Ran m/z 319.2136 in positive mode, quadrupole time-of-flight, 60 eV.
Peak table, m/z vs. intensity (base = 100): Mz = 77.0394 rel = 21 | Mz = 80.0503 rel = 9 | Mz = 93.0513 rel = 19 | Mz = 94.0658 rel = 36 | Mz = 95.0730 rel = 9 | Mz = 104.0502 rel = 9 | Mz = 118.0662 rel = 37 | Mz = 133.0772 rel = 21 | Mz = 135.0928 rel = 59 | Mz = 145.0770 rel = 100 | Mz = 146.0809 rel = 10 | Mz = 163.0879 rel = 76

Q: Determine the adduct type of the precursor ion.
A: [M+H]+
Q: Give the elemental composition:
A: C17H26N4O2
Q: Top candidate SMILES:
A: Cc1ncc(C(=O)N2CCC3OCCN(C)C3C2)c(C(C)C)n1
